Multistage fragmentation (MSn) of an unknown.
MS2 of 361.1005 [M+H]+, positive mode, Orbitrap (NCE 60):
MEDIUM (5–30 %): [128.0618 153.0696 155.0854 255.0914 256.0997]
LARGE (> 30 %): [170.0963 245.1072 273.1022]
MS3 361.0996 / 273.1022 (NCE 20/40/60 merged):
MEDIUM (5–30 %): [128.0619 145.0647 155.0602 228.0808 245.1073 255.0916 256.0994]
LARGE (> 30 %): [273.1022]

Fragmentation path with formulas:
C21H17N2O2S+, minus C3H4OS gives C18H13N2O+
Formula: C21H16N2O2S
Smiles: CC1SC2(C(=O)Nc3ccccc32)N(c2ccc3ccccc3c2)C1=O
